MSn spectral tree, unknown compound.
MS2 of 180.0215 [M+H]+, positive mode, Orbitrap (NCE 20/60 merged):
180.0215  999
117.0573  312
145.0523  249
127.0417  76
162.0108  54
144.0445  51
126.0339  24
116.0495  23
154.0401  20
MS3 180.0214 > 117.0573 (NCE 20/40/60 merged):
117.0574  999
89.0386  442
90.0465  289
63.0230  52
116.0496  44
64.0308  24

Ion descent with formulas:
C9H7ClNO+ -(CClO)-> C8H7N+
Q: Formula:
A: C9H6ClNO
Q: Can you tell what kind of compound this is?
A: Quinolines and derivatives / Haloquinolines
Q: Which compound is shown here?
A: 5-CHLORO-8-HYDROXYQUINOLINE
Q: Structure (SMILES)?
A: c1cc(Cl)c2cccnc2c1O
